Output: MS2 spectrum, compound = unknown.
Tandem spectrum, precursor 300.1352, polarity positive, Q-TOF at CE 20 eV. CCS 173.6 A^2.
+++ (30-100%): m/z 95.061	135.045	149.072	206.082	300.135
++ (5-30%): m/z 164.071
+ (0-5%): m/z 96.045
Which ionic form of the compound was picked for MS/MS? [M+H]+. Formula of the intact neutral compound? C16H17N3O3. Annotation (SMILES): COc1ccccc1C(=O)NCCC(=O)Nc1ccncc1.
